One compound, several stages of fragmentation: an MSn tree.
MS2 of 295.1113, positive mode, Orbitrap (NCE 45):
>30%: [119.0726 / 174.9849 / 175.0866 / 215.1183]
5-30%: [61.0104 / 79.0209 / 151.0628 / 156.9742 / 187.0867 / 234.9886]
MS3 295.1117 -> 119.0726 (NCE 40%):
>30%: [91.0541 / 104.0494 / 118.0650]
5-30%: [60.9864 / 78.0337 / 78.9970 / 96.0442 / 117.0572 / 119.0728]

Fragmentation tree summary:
C14H19N2O3S+ -(C6H10NO3S)-> C8H9N+
Q: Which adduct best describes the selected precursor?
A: [M+H]+
Q: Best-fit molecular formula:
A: C14H18N2O3S
Q: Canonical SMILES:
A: CS(=O)(=O)C1CCN(C(=O)c2ccnc(C3CC3)c2)C1
